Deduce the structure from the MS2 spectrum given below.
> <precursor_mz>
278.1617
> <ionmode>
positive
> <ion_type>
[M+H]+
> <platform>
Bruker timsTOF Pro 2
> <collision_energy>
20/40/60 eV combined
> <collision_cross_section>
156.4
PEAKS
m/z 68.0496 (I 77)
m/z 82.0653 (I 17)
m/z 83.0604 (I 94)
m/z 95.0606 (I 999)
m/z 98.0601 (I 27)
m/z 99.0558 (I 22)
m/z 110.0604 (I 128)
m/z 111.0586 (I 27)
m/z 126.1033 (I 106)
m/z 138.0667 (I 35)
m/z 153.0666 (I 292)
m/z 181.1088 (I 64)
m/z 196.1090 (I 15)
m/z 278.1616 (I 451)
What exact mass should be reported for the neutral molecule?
277.1539
Main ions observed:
181.1088 C8H13N4O+, 153.0666 C7H9N2O2+, 138.0667 C6H8N3O+, 126.1033 C6H12N3+, 110.0604 C6H8NO+, 95.0606 C5H7N2+, 83.0604 C4H7N2+, 68.0496 C4H6N+
Deduce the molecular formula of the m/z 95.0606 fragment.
C5H7N2+
If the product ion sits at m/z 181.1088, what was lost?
C5H7NO
Provide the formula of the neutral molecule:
C13H19N5O2
Degree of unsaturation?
7
Assigned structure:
O=C(NCc1c(C)noc1C)N(C)Cc1cnn(C)c1
